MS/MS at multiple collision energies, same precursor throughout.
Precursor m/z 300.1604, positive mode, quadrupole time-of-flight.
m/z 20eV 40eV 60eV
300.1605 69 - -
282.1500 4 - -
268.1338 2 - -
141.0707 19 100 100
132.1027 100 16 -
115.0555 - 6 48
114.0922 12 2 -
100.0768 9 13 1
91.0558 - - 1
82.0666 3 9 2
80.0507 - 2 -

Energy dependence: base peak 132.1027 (C6H14NO2+) at low CE -> 141.0707 (C11H9+) at high CE.
{"adduct": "[M+H]+", "formula": "C18H21NO3", "smiles": "COC1CC(CO)N(C(=O)Cc2cccc3ccccc23)C1"}
